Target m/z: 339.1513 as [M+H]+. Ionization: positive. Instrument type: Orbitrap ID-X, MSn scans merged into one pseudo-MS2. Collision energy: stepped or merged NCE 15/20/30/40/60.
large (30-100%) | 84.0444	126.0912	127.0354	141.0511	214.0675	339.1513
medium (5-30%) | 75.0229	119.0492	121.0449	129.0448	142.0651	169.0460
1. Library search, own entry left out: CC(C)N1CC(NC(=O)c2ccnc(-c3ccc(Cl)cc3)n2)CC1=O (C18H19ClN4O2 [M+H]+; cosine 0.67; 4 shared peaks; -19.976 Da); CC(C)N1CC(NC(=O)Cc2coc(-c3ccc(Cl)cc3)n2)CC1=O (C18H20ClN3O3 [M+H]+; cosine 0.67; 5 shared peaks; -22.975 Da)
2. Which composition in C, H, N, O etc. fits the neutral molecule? C17H20F2N2O3
3. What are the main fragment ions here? 214.0675 C10H10F2NO2+; 141.0511 C8H7F2+; 127.0354 C7H5F2+; 126.0912 C7H12NO+; 84.0444 C4H6NO+
4. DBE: 8
5. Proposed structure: CC(C)N1C(=O)CCC1C(=O)NC1(c2c(F)cccc2F)COC1
